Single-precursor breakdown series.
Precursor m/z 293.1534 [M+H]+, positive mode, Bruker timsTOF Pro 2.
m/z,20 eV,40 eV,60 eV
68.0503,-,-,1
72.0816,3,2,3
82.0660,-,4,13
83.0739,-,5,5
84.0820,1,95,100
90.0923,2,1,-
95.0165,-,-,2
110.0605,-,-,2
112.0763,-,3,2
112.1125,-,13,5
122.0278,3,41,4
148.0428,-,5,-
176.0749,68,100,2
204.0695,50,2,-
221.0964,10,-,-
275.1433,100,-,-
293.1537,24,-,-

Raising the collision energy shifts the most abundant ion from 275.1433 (C12H23N2O3S+) to 84.0820 (C5H10N+).
{"fragments": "275.1433 C12H23N2O3S+; 204.0695 C8H14NO3S+; 176.0749 C7H14NO2S+; 122.0278 C3H8NO2S+; 112.1125 C7H14N+; 84.0820 C5H10N+; 82.0660 C5H8N+", "formula": "C12H24N2O4S", "smiles": "CCC(O)CNC(=O)C1CCCN(S(=O)(=O)CC)C1", "name": "1-(ethanesulfonyl)-N-[(2R)-2-hydroxybutyl]piperidine-3-carboxamide"}
